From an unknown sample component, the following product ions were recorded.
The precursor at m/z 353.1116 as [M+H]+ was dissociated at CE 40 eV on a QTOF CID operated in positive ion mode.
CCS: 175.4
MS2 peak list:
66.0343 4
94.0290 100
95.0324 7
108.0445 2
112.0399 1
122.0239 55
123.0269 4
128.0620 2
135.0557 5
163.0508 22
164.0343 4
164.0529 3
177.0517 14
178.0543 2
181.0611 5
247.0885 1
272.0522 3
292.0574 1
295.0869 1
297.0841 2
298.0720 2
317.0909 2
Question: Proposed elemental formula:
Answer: C17H15F3N2O3
Question: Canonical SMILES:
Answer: O=C(c1cccc(=O)[nH]1)N1CC(O)CC1c1cccc(C(F)(F)F)c1
